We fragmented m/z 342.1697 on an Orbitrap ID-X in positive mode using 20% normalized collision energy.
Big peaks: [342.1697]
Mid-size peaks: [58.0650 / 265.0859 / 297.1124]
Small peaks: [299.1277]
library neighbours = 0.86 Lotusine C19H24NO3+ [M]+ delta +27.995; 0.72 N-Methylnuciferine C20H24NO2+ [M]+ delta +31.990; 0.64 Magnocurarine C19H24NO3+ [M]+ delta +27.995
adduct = [M]+
formula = C20H24NO4+
fragments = 299.1277 C18H19O4+, 297.1124 C18H17O4+, 265.0859 C17H13O3+, 58.0650 C3H8N+
neutral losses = C2H7N (dimethylamine or ethylamine) to 297.1124
class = Aporphines
smiles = COc1ccc2c(c1O)-c1c(O)c(OC)cc3c1C(C2)[N+](C)(C)CC3
name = Magnoflorine
reported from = Thalictrum minus, Phellodendron amurense, Zanthoxylum nitidum and others
